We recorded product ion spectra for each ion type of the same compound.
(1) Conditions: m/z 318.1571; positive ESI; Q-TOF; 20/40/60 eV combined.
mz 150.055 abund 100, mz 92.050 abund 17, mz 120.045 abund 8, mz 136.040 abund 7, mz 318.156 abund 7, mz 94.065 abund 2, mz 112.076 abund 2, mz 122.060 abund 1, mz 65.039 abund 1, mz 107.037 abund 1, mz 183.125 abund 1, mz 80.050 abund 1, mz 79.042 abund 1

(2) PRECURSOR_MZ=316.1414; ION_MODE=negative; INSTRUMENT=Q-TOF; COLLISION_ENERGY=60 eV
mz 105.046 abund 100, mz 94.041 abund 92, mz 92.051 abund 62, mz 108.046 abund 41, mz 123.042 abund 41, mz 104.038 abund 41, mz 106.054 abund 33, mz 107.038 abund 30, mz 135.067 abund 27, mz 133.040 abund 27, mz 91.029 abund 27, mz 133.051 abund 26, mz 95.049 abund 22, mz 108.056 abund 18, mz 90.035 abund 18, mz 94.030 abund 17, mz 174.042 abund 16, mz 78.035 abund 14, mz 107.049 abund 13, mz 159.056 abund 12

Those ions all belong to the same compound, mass 317.1498 from 318.1571 as [M+H]+, 317.1487 from 316.1414 as [M-H]-.
Question: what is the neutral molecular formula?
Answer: C15H19N5O3
Question: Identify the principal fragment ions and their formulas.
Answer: from the [M+H]+ precursor, 150.055 C8H8NO2+, 136.040 C7H6NO2+, 120.045 C7H6NO+, 92.050 C6H6N+
Question: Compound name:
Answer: 2-methoxy-3-[(3S,4S)-3-methoxy-4-(1H-1,2,3-triazol-4-yl)pyrrolidine-1-carbonyl]-6-methylpyridine
Question: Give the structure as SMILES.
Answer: C1C(c2c[nH]nn2)C(OC)CN1C(=O)c1ccc(C)nc1OC
